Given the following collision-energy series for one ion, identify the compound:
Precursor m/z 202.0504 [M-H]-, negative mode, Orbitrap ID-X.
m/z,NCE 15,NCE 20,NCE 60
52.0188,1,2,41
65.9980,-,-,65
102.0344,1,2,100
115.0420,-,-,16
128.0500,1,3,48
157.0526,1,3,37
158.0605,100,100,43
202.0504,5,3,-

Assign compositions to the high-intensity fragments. 158.0605 C10H8NO-; 157.0526 C10H7NO-; 128.0500 C9H6N-; 115.0420 C8H5N-. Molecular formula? C11H9NO3. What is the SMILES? Cn1c(C(=O)O)cc(=O)c2ccccc21.
